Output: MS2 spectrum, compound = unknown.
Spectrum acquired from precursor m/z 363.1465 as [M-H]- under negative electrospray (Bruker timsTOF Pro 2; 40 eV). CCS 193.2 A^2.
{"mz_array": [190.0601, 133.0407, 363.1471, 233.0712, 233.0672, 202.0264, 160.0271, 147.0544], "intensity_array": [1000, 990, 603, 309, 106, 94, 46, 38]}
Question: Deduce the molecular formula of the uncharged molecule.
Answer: C20H20N4O3
Question: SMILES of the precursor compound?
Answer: C1CC(N(C)C(=O)c2cc(C)c3c(=O)[nH]c(O)nc3n2)Cc2ccccc21
Question: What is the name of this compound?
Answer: 2-hydroxy-N,5-dimethyl-4-oxo-N-(1,2,3,4-tetrahydronaphthalen-2-yl)-3H,4H-pyrido[2,3-d]pyrimidine-7-carboxamide
